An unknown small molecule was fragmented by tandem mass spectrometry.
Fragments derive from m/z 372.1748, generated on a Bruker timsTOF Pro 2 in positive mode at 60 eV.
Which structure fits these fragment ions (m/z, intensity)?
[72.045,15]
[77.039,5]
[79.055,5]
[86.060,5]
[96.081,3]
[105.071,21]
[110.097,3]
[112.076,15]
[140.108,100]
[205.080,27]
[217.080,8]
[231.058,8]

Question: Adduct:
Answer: [M+H]+
Question: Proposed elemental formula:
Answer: C20H25N3O2S
Question: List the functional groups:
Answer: amide, tertiary amine, benzene ring, morpholine, thiazole
Question: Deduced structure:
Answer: Cc1cccc(Cc2cnc(NC(=O)CN3CCOCC34CCC4)s2)c1
